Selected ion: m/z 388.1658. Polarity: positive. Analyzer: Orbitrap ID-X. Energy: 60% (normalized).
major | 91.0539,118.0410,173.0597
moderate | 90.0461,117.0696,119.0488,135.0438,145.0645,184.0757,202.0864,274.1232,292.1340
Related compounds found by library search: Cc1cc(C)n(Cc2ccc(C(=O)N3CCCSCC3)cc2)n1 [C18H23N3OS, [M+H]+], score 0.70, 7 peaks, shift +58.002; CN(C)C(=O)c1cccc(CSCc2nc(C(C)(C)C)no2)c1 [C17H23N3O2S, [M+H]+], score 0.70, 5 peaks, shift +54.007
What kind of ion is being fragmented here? [M+H]+
Assigned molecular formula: C23H21N3O3
Canonical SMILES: O=C1OC2(CCCN(C(=O)c3ccc(Cn4ccnc4)cc3)C2)c2ccccc21
